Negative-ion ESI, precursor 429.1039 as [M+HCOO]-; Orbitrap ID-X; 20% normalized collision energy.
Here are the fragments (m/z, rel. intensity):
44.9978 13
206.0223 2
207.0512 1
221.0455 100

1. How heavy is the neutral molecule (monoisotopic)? 384.1056
2. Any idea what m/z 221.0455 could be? C11H9O5-
3. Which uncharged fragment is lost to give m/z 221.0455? C7H12O7
4. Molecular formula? C17H20O10
5. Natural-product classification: Shikimates and Phenylpropanoids > Coumarins > Simple coumarins
6. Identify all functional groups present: alcohol; methoxy; glycoside; benzene ring
7. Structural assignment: c12ccc(=O)oc1c(OC)c(OC1OC(CO)C(O)C(O)C1O)c(OC)c2
8. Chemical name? Calycanthoside
9. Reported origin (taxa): Eleutherococcus senticosus, Salsola laricifolia, Artemisia minor
